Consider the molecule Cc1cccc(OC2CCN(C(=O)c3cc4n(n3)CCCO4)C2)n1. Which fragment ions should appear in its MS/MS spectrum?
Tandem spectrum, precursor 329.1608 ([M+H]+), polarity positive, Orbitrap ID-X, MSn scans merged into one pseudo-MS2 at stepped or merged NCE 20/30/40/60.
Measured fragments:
{329.161, 47} C17H21N4O3+;{220.108, 48} C11H14N3O2+;{202.097, 3} C11H12N3O+;{169.061, 100};{162.091, 14} C10H12NO+;{151.050, 78} C7H7N2O2+;{110.060, 9} C6H8NO+;{95.024, 9} C4H3N2O+;{93.045, 6} C5H5N2+;{92.049, 4} C6H6N+;{68.013, 26} C3H2NO+;{67.029, 9} C3H3N2+;{65.038, 5};{41.039, 2} C3H5+.
